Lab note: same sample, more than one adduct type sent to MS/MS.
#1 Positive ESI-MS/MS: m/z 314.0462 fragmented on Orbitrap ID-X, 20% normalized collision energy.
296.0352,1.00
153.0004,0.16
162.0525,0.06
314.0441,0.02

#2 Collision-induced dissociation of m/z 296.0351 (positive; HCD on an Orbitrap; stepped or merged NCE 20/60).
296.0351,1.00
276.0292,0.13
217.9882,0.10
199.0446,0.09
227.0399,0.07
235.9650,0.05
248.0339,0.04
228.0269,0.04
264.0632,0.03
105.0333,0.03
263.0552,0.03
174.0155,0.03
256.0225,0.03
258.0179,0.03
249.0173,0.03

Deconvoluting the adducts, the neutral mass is 313.0389 from 314.0462 as [M+H]+, 313.0384 from 296.0351 as [M+H-H2O]+.
Formula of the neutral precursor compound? C14H10F3NO2S. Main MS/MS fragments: from the [M+H-H2O]+ precursor, 276.0292 C14H8F2NOS+; 248.0339 C13H8F2NS+; 228.0269 C13H7FNS+; 227.0399 C13H9NOS+; 199.0446 C12H9NS+. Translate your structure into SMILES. c1(Sc2ccccc2C(=O)O)ccc(C(F)(F)F)cc1N.
